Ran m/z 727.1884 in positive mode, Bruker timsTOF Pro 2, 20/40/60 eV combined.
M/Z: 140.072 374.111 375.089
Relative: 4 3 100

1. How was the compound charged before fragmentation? [2M+Na]+
2. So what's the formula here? C18H16N4O2S
